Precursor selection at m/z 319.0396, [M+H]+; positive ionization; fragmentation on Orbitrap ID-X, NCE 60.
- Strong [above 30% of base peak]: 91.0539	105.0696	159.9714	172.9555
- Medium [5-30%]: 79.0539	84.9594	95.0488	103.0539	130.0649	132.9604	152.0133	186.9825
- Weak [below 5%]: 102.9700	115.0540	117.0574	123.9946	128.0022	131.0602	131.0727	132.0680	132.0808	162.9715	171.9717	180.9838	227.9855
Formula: C16H12Cl2N2O
Groups: benzene ring, aryl chloride
Smiles: c1(-c2nnc(CCc3ccccc3)o2)ccc(Cl)cc1Cl
